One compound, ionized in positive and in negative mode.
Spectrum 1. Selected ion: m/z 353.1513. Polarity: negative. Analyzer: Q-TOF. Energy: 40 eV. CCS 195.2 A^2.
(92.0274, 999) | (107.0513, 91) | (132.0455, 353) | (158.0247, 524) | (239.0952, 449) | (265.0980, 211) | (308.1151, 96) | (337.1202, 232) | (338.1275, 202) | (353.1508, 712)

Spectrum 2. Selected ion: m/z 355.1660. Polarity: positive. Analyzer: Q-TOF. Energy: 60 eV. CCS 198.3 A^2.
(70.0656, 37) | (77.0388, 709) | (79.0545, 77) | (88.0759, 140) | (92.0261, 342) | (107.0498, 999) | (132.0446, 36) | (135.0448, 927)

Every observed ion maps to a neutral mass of 354.1586 from 353.1513 as [M-H]-; 354.1587 from 355.1660 as [M+H]+.
1. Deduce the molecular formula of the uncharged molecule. C20H22N2O4
2. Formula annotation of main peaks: from the [M+H]+ precursor, 135.0448 C8H7O2+, 107.0498 C7H7O+, 92.0261 C6H4O+, 88.0759 C4H10NO+, 77.0388 C6H5+
3. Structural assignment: COc1cccc(C(=O)Nc2ccc(CC(=O)N3CCOCC3)cc2)c1
